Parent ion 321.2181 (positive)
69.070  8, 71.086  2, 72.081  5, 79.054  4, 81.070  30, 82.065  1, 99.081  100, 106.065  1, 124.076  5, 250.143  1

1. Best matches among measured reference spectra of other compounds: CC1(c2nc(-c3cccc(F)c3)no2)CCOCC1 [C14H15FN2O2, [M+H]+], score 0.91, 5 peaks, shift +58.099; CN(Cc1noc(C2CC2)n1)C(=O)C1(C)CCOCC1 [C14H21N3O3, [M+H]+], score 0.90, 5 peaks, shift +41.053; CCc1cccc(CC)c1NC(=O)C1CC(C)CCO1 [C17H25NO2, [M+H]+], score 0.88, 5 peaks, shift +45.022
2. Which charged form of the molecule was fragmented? [M+H]+
3. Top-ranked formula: C18H28N2O3
4. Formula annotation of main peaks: 124.076 C7H10NO+, 99.081 C6H11O+, 81.070 C6H9+, 79.054 C6H7+, 72.081 C4H10N+, 69.070 C5H9+
5. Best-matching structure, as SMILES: C1CC(C)(C(=O)NCC(c2ccc(C)o2)N2CCCC2)CCO1
6. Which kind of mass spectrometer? Bruker timsTOF Pro 2
7. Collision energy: 40 eV
8. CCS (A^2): 179.0
